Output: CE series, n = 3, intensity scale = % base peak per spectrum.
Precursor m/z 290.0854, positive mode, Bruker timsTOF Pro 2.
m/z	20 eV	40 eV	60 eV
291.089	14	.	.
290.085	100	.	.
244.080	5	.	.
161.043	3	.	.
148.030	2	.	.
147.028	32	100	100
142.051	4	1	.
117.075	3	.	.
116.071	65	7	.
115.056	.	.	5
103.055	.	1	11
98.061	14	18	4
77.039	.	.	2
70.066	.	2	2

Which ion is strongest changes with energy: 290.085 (C15H16NO3S+) at the low end, 147.028 (C9H7S+) at the high end.
{"adduct": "[M+H]+", "fragments": "147.028 C9H7S+; 116.071 C5H10NO2+; 98.061 C5H8NO+", "formula": "C15H15NO3S", "smiles": "O=C(O)C1CCN(C(=O)Cc2csc3ccccc23)C1"}
